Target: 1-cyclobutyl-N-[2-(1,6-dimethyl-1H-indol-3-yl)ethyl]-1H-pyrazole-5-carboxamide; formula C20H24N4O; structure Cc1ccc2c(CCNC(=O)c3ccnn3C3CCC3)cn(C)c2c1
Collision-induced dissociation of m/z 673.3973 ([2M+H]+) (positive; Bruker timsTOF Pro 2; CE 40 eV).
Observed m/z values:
strong (>30%): 172.113 [C12H14N+] 226.160 337.203 [C20H25N4O+]
medium (5-30%): 283.155 [C16H19N4O+]
weak (<5%): 227.157 295.154 [C17H19N4O+]
